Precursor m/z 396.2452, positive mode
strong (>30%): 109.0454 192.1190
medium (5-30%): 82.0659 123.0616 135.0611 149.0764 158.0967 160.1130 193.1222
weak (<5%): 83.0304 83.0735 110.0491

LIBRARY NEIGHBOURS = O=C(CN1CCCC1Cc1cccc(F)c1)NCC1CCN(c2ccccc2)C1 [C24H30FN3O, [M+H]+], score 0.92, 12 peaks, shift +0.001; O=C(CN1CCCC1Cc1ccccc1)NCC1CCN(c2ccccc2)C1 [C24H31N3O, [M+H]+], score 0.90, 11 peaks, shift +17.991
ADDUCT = [M+H]+
FORMULA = C24H30FN3O
FRAGMENTS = 192.1190 C12H15FN+; 158.0967 C11H12N+; 149.0764 C10H10F+; 135.0611 C9H8F+; 123.0616 C8H8F+; 109.0454 C7H6F+; 83.0735 C5H9N+; 82.0659 C5H8N+
NAME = 2-{2-[(4-fluorophenyl)methyl]pyrrolidin-1-yl}-N-[(1-phenylpyrrolidin-3-yl)methyl]acetamide
SMILES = O=C(CN1CCCC1Cc1ccc(F)cc1)NCC1CCN(c2ccccc2)C1
INSTRUMENT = Bruker timsTOF Pro 2
COLLISION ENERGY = 60 eV
CCS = 191.9
